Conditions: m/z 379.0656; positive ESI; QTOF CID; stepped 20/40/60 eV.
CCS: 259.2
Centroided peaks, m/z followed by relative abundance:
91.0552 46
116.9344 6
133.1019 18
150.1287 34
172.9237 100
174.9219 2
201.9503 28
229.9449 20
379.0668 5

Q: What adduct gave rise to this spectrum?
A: [M+H]+
Q: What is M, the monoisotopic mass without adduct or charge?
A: 378.0579
Q: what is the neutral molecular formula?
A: C17H19BrN2O3
Q: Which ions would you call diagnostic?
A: 91.0552 = benzyl/tropylium
Q: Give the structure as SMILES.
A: c1cc(C(=O)NCC(=O)NCC(CC)c2ccccc2)oc1Br
